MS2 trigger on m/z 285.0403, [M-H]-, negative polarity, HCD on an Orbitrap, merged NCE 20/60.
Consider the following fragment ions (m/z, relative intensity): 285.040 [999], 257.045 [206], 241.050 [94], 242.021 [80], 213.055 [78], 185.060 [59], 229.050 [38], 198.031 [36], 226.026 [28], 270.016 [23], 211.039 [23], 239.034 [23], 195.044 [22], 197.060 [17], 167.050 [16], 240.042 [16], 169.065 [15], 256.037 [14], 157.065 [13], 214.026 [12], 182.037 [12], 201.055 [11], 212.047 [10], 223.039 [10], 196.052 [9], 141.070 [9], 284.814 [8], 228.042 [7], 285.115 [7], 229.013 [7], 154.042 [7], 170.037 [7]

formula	C15H10O6
fragments	257.045 C14H9O5-; 242.021 C13H6O5-; 241.050 C14H9O4-; 229.050 C13H9O4-; 213.055 C13H9O3-; 198.031 C12H6O3-
neutral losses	CO (carbon monoxide) to 257.045
np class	Polyketides / Polycyclic aromatic polyketides
groups	ketone; phenol; benzene ring
name	3-hydroxymorindone
smiles	Cc1c(O)cc2c(c1O)C(=O)c1ccc(O)c(O)c1C2=O
